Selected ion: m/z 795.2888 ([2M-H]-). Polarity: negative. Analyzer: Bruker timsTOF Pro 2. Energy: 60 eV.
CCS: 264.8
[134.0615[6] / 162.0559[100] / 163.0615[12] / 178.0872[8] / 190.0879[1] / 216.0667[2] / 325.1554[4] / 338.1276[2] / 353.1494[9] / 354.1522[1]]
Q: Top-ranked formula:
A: C21H22N2O6
Q: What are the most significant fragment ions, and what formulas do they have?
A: 353.1494 C20H21N2O4-; 178.0872 C10H12NO2-; 162.0559 C9H8NO2-
Q: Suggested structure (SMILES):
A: COc1ccc(CNC(=O)CCN2C(=O)C(C)Oc3ccccc32)cc1C(=O)O
